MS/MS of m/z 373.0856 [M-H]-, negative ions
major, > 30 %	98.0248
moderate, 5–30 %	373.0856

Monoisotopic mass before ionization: 374.0936
Which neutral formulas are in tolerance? C18H18N2O5S (-2.0 ppm), C13H21ClF6OS (+6.1 ppm), C9H21Cl2N8O2P (+7.1 ppm), C16H20ClF5S (+9.2 ppm); 150 CHNOPSFCl formulas within 10 ppm
Provide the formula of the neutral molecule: C18H18N2O5S
Top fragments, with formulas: 98.0248 C4H4NO2-
Report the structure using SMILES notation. COc1ccc(S(=O)(=O)Nc2ccc(CN3C(=O)CCC3=O)cc2)cc1
MS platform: Bruker timsTOF Pro 2
Which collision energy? stepped 20/40/60 eV
Collision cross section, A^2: 192.7
